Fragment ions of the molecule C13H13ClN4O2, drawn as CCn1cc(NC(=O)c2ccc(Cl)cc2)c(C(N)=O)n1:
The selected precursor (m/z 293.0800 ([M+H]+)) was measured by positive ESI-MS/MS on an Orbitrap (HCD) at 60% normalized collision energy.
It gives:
strong (>30%): 136.014 [C5H2N3O2+] 138.994 [C7H4ClO+] 154.024 182.056
medium (5-30%): 105.033 [C7H5O+] 129.010 139.006 164.045 [C7H6N3O2+]
